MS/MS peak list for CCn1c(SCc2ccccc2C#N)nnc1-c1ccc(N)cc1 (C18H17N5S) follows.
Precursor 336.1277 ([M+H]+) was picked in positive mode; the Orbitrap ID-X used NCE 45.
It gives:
95.060, 160
116.049, 83 C8H6N+
192.046, 504 C8H8N4S+
219.070, 1000 C10H11N4S+
220.077, 413 C10H12N4S+
336.127, 49 C18H18N5S+
